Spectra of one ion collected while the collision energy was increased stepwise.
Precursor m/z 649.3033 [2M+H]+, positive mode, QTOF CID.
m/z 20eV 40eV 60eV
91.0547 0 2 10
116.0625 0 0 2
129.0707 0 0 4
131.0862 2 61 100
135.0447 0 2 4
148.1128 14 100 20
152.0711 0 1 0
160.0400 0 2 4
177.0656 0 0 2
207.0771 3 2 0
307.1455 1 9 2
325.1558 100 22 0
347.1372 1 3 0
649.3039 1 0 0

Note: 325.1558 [C19H21N2O3+] is the top peak at low CE, replaced by 131.0862 [C10H11+] once the energy is high.
{"fragments": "325.1558 C19H21N2O3+; 148.1128 C10H14N+; 131.0862 C10H11+; 91.0547 C7H7+", "formula": "C19H20N2O3", "name": "3-{[({[(1R,2R)-2-phenylcyclopropyl]methyl}carbamoyl)amino]methyl}benzoic acid", "smiles": "O=C(NCc1cccc(C(=O)O)c1)NCC1CC1c1ccccc1"}
